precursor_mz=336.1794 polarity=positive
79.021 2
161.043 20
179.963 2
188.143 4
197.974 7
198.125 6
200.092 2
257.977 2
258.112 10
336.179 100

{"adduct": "[M+Na]+", "candidate_formulas": "C17H23N5O (-0.3 ppm), C9H25ClFN9 (-1.2 ppm), C17H31NS2 (+1.2 ppm), C14H29F2NO2S (+4.7 ppm); 9 CHNOPSFCl formulas within 5 ppm", "formula": "C17H23N5O", "smiles": "Cc1ccc(C2CCN(C(=O)Nc3nc(C)n(C)n3)C2)c(C)c1", "instrument": "Orbitrap ID-X", "collision_energy": "NCE 20%"}
